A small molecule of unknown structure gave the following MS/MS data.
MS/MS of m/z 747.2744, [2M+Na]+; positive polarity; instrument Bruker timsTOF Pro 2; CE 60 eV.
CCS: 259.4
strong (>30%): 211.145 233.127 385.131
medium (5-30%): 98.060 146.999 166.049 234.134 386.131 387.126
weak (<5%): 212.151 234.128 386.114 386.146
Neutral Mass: 362.1413
Precursor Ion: C34H44N8NaO6S2+
Fragments: 385.131 C17H22N4NaO3S+; 146.999 C5H4N2NaS+; 98.060 C5H8NO+
Formula: C17H22N4O3S
Rdbe: 9
Groups: amide, tertiary amine, morpholine, thiophene
Smiles: O=C(CN1CCOCC1c1nc(-c2cccs2)no1)NCC1CCC1
